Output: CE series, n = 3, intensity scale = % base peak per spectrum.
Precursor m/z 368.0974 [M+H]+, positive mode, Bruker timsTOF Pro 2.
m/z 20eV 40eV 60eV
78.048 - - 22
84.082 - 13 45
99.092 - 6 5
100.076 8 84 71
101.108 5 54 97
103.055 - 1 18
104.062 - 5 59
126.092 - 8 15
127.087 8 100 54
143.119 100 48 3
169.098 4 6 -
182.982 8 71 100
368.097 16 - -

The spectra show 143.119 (C7H15N2O+) as the strongest signal at low energy, with 182.982 (C8H8Br+) taking its place at high energy.
What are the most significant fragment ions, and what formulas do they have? 182.982 C8H8Br+, 143.119 C7H15N2O+, 127.087 C6H11N2O+, 126.092 C7H12NO+, 104.062 C8H8+, 103.055 C8H7+, 101.108 C5H13N2+, 100.076 C5H10NO+
Predicted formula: C16H22BrN3O2
SMILES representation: CC(=O)N1CCCN(C(=O)NCc2cc(C)ccc2Br)CC1
